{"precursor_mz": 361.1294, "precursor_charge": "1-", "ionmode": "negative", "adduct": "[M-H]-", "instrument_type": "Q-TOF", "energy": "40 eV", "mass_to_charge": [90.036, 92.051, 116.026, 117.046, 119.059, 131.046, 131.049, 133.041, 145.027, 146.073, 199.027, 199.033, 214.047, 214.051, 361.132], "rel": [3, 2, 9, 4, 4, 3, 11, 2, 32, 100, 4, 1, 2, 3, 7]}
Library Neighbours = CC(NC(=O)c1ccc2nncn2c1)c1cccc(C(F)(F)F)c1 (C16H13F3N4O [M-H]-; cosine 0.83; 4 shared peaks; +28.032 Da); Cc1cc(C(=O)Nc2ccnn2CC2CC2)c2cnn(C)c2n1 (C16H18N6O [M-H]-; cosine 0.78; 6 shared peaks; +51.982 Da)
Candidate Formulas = C19H22O7 (+0.3 ppm), C13H15FN10O2 (+0.9 ppm), C18H17F3N4O (+3.4 ppm); 96 CHNOPSFCl formulas within 10 ppm
Formula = C18H17F3N4O
Smiles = Cc1cc(C(=O)NC(C)c2cccc(C(F)(F)F)c2)c2cnn(C)c2n1
